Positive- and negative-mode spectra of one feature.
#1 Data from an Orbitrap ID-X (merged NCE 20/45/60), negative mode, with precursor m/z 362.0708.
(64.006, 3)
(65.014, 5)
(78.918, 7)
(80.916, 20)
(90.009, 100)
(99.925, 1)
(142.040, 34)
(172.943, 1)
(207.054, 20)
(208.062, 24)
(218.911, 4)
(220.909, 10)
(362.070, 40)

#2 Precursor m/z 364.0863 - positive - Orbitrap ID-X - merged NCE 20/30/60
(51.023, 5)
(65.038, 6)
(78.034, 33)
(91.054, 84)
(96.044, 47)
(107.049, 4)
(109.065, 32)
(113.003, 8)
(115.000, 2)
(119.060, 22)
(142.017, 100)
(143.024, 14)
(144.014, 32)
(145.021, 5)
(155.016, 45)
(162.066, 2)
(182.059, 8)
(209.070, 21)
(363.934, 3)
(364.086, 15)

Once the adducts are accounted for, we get 363.0781 from 362.0708 as [M-H]-; 363.0790 from 364.0863 as [M+H]+.
Formula: C18H13N5O2S
Fragments: from the [M+H]+ precursor, 155.016 C7H7O2S+; 91.054 C7H7+
Smiles: Cc1ccccc1S(=O)(=O)Nc1nc2nc3ccccc3n2cc1C#N
